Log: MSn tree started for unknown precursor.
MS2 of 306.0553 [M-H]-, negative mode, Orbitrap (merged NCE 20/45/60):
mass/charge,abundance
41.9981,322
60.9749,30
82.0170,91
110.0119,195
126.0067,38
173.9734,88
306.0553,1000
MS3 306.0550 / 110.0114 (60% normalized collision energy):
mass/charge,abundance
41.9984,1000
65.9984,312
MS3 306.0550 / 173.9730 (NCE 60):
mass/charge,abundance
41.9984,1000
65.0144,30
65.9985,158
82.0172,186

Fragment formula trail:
C13H12N3O4S-, minus C9H10NO2S gives C4H2N2O2-
C13H12N3O4S-, minus C9H10N gives C4H2N2O4S-
What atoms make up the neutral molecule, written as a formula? C13H13N3O4S
Any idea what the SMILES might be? O=c1[nH]cc(S(=O)(=O)N2CCc3ccccc3C2)c(=O)[nH]1
